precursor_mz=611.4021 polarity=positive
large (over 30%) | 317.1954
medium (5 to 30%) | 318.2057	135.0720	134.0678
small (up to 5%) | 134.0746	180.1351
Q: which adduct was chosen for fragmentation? [2M+Na]+. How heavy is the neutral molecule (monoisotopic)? 294.2056. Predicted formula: C15H26N4O2. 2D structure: CC(C)(C)C1OCCC1CNC(=O)NCCn1cccn1. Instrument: Bruker timsTOF Pro 2. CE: 60 eV. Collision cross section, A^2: 243.9.
